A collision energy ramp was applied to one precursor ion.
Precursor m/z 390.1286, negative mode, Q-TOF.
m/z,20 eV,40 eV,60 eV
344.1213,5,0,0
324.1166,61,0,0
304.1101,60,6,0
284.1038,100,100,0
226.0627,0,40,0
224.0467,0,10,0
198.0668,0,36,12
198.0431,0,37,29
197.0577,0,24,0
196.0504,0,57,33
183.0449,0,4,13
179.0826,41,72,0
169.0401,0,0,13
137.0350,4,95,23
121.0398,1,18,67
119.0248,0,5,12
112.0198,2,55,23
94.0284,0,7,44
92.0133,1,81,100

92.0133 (C5H2NO-) becomes the base peak at high energy, while 284.1038 (C15H14N3O3-) holds that role at low energy.
Adduct: [M+HCOO]-
Fragments: 324.1166 C15H16F2N3O3-; 304.1101 C15H15FN3O3-; 284.1038 C15H14N3O3-; 198.0668 C11H8N3O-; 196.0504 C11H6N3O-; 179.0826 C9H11N2O2-; 137.0350 C6H5N2O2-; 121.0398 C6H5N2O-
Formula: C15H18F3N3O3
Smiles: CC(C)Oc1ncccc1C(=O)N1CC(C(N)=O)C(C(F)(F)F)C1
